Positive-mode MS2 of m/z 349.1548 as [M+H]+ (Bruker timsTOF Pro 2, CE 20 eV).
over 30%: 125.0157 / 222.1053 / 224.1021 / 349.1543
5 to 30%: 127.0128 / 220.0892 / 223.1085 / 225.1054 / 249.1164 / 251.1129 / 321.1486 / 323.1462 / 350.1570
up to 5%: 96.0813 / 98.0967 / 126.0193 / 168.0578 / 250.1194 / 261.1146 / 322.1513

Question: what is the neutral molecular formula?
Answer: C16H21ClN6O
Question: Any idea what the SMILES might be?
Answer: O=C(Cn1cnnn1)NCC1CCN(Cc2ccccc2Cl)CC1
